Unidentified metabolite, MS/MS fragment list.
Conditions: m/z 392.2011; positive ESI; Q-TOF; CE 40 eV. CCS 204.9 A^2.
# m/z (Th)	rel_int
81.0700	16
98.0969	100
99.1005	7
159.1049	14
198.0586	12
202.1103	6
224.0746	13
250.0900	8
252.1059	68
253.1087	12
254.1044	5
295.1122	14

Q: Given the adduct [M+H]+, what is the neutral mass? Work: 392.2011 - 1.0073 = 391.1938 Da.
Searched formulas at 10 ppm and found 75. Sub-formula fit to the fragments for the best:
C13H29N9OS2 +0.4 ppm, 93%
C18H23F2N7O +1.6 ppm, 97%
C20H29N3O3S +2.2 ppm, 97%
C18H26FN7S -4.1 ppm, 92%
C21H22FN7 +4.5 ppm, 95%
Product-ion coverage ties C20H29N3O3S with C18H23F2N7O; formula assigned as C20H29N3O3S (+2.2 ppm, RDBE 8).
Identify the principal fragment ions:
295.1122 C14H19N2O3S+, loss of C6H11N
252.1059 C13H18NO2S+, loss of C7H12N2O
224.0746 C11H14NO2S+, loss of C9H16N2O
198.0586 C9H12NO2S+, loss of C11H18N2O
159.1049 C11H13N+, loss of C9H17N2O3S
98.0969 C6H12N+, loss of C14H18N2O3S
81.0700 C6H9+, loss of C14H21N3O3S
Matched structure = 3-{bicyclo[3.1.0]hexan-1-yl}-1-{1-[4-(ethanesulfonyl)phenyl]piperidin-4-yl}urea, C20H29N3O3S, C1CCC2CC12NC(=O)NC1CCN(c2ccc(S(=O)(=O)CC)cc2)CC1
